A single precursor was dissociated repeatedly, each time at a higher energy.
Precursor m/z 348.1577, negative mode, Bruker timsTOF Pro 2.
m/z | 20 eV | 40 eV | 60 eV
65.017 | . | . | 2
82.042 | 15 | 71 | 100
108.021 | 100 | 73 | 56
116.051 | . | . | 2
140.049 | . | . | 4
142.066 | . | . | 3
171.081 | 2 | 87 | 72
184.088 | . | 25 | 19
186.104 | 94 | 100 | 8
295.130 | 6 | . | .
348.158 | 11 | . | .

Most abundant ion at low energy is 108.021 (C4H2N3O-); at high energy it is 82.042 (C3H4N3-).
adduct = [M-H]-
formula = C18H19N7O
smiles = c1(C)ccccc1-c1cc(NC(=O)Nc2ccn(CCC#N)n2)n(C)n1
name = 1-[1-(2-cyanoethyl)-1H-pyrazol-3-yl]-3-[1-methyl-3-(2-methylphenyl)-1H-pyrazol-5-yl]urea
